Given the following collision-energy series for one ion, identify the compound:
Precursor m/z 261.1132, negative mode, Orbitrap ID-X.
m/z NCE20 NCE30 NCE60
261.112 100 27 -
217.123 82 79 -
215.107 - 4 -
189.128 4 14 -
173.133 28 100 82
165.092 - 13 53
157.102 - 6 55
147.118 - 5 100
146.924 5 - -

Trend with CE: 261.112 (C15H17O4-) dominant early, 147.118 (C11H15-) dominant late.
Adduct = [M-H]-
Fragments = 217.123 C14H17O2-; 189.128 C13H17O-; 173.133 C13H17-; 165.092 C10H13O2-; 157.102 C12H13-; 147.118 C11H15-
Formula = C15H18O4
Class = Lipids and lipid-like molecules > Prenol lipids > Terpene lactones
Name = pentalenolactone E
Smiles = C=C1C(=O)OCC2C(C(=O)O)=CC3CC(C)(C)CC132
